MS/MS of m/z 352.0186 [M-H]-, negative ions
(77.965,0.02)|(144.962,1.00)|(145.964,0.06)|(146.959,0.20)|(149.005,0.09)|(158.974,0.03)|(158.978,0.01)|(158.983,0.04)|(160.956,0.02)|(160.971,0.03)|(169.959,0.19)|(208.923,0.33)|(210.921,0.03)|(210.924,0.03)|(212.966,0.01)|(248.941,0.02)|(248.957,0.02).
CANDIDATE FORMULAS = C13H17Cl2NO4S (+1.0 ppm), C10H10F6NO4P (+2.0 ppm), C17H5F6NO (-4.7 ppm), C10H12ClF4NO6 (-8.6 ppm), C9H12F5N3O2S2 (-9.2 ppm); 131 CHNOPSFCl formulas within 10 ppm
FORMULA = C13H17Cl2NO4S
FRAGMENTS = 208.923 C6H3Cl2O2S-, 158.974 C5H3O4S-, 144.962 C6H3Cl2-
SMILES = c1c(Cl)cc(Cl)cc1S(=O)(=O)NC(C)(CCC)C(=O)OC
INSTRUMENT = Bruker timsTOF Pro 2
COLLISION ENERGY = 60 eV
CCS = 173.4
